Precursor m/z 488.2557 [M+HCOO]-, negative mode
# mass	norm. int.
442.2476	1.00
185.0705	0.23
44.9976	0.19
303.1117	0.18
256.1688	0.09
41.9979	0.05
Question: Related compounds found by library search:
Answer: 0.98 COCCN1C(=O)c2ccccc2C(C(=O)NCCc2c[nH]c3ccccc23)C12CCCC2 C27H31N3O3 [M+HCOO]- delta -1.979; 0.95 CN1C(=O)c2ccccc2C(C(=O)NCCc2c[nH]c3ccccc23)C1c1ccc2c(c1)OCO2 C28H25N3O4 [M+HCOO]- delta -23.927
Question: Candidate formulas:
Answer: C28H33N3O2 (+0.5 ppm), C20H43ClFN3S2 (+0.9 ppm), C16H37N5O9 (-3.7 ppm), C18H40ClFN5O2P (-3.9 ppm); 42 CHNOPSFCl formulas within 5 ppm
Question: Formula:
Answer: C28H33N3O2
Question: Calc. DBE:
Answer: 14
Question: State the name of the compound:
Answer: EiM08-30567
Question: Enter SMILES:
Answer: C(=O)(NCCc1c[nH]c2ccccc12)C1c2ccccc2C(=O)N(CCCC)C12CCCC2
Question: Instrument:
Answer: Orbitrap ID-X
Question: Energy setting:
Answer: 20% (normalized)
